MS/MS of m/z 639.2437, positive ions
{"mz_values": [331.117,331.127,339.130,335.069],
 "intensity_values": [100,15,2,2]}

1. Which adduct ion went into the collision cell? [2M+Na]+
2. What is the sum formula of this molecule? C17H16N4O2
3. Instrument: Bruker timsTOF Pro 2
4. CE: 20 eV
5. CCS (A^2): 244.7
